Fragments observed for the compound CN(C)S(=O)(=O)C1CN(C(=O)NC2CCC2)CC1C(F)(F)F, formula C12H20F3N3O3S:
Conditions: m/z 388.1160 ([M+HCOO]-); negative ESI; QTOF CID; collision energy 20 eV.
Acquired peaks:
S, > 30 % at m/z 108.0126, 342.1102.
M, 5–30 % at m/z 216.0302, 233.0905, 343.1094, 388.1154.
W, ≤ 5 % at m/z 213.0849, 292.1056.
